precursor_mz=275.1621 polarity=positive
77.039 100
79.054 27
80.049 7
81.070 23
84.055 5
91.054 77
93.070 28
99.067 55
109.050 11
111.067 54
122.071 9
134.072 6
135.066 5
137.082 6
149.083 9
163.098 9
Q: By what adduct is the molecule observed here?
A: [M+H]+
Q: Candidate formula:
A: C13H18N6O
Q: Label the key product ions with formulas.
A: 111.067 C4H7N4+; 99.067 C3H7N4+; 93.070 C7H9+; 91.054 C7H7+; 79.054 C6H7+
Q: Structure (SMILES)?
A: Cc1noc(C23CCCC2CN(c2ncnn2C)C3)n1
Q: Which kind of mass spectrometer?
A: Bruker timsTOF Pro 2
Q: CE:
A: 60 eV
Q: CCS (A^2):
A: 158.1
